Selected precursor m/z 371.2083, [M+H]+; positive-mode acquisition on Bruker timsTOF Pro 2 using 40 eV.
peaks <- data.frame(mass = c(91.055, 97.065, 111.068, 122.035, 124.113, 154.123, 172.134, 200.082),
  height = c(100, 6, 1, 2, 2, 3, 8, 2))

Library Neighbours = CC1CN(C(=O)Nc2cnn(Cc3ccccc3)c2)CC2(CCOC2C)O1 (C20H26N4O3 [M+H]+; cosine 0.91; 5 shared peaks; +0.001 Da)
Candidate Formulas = C20H26N4O3 (+1.4 ppm), C17H27FN4O4 (-1.6 ppm), C19H31ClN2O3 (-3.5 ppm), C14H31ClN4O5 (+7.4 ppm); 57 CHNOPSFCl formulas within 10 ppm
Formula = C20H26N4O3
Fragments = 172.134 C9H18NO2+; 97.065 C6H9O+; 91.055 C7H7+
Smiles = CC1CN(C(=O)Nc2cnn(Cc3ccccc3)c2)CC2(CCOCC2)O1
